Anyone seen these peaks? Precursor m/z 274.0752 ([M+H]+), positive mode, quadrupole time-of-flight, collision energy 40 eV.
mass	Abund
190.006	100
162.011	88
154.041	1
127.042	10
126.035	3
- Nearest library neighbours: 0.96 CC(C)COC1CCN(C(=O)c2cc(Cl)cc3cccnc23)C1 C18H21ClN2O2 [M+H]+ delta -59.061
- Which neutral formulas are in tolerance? C9H9F2N5O3 (+2.1 ppm), C14H12ClN3O (+3.8 ppm), C12H8FN5O2 (+6.3 ppm); 31 CHNOPSFCl formulas within 10 ppm
- Elemental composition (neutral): C14H12ClN3O
- Number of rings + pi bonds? 10
- Proposed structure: CN(CCC#N)C(=O)c1cc(Cl)cc2cccnc12
